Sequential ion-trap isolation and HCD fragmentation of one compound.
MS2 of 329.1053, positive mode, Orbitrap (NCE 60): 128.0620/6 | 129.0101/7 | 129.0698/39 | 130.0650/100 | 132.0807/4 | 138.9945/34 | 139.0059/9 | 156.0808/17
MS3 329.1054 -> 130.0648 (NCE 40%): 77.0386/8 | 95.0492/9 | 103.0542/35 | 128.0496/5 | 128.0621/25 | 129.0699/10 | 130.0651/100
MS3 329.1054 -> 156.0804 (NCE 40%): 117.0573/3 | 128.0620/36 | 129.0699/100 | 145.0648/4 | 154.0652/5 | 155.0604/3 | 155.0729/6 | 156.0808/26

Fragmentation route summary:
C18H18ClN2O2+ -(C9H10ClNO2)-> C9H8N+
C18H18ClN2O2+ -(C7H8ClNO2)-> C11H10N+
ADDUCT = [M+H]+
FORMULA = C18H17ClN2O2
SMILES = O=C(NC(CO)Cc1c[nH]c2ccccc12)c1ccc(Cl)cc1
